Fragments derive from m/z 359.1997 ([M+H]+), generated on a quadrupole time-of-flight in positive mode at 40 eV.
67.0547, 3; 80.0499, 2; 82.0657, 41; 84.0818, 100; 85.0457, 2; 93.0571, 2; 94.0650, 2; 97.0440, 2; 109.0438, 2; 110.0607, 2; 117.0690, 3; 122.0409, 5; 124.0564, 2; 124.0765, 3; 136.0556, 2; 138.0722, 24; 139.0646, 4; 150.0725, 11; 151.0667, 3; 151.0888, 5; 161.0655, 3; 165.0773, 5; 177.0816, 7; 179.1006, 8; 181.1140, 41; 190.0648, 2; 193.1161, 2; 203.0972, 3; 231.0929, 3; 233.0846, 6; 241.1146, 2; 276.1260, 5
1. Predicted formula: C18H23FN6O
2. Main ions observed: 276.1260 C13H15FN5O+; 181.1140 C10H14FN2+; 177.0816 C10H10FN2+; 165.0773 C7H9N4O+; 150.0725 C9H9FN+; 138.0722 C8H9FN+; 84.0818 C5H10N+; 82.0657 C5H8N+
3. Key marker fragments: 84.0818 = tetrahydropyridinium (piperidine type)
4. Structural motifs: amide, secondary amine, aniline nitrogen, benzene ring, piperidine, piperazine, aryl fluoride
5. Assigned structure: O=C(c1cn(C2CCNCC2)nn1)N1CCN(c2ccc(F)cc2)CC1
